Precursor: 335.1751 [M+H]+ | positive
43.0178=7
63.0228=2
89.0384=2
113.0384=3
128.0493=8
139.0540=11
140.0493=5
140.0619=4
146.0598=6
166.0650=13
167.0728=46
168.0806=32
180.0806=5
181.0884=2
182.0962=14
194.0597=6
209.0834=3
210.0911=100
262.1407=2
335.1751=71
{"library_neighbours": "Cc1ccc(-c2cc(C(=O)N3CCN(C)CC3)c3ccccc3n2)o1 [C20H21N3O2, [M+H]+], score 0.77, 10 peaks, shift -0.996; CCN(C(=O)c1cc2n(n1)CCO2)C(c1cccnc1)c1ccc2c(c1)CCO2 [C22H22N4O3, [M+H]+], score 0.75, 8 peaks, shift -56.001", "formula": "C21H22N2O2", "precursor_ion": "C21H23N2O2+", "name": "azepan-1-yl[2-(5-methylfuran-2-yl)quinolin-4-yl]methanone", "smiles": "Cc1ccc(-c2cc(C(=O)N3CCCCCC3)c3ccccc3n2)o1", "instrument": "Orbitrap ID-X, MSn scans merged into one pseudo-MS2", "collision_energy": "merged NCE 20/40/60"}
